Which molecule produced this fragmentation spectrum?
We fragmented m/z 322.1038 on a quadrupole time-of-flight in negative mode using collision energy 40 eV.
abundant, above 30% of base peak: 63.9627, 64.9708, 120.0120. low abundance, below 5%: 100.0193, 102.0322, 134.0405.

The [M-H]- assignment implies a neutral mass of 322.1038 + 1.0073 = 323.1111 Da.
Accurate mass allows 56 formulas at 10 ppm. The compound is C15H18FN3O2S (+2.2 ppm, 8 rings plus double bonds).
My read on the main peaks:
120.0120 C3H6NO2S-, loss of C12H11FN2
64.9708 HO2S-, loss of C15H16FN3
63.9627 O2S-, loss of C15H17FN3
In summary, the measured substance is N#Cc1ccc(CN2CCC(S(=O)(=O)NC3CC3)C2)c(F)c1, of composition C15H18FN3O2S.
